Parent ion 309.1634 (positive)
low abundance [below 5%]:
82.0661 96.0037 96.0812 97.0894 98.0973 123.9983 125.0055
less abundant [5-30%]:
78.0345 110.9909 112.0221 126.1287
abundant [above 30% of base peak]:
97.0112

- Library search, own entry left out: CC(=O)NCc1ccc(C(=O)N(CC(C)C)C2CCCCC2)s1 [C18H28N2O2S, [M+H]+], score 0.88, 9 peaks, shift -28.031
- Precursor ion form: [M+H]+
- Candidate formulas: C16H24N2O2S (+0.9 ppm), C11H25ClN6S (+3.7 ppm), C13H22F2N2O4 (+4.4 ppm), C13H23ClF2N4 (-5.9 ppm), C12H20N8S (+9.6 ppm); 27 CHNOPSFCl formulas within 10 ppm
- What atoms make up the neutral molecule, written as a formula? C16H24N2O2S
- Unsaturation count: 6
- Deduced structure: CCC1(C)CCCN(C(=O)c2ccc(CNC(C)=O)s2)C1
- Instrument: Bruker timsTOF Pro 2
- Energy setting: 60 eV
- Collision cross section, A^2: 174.9
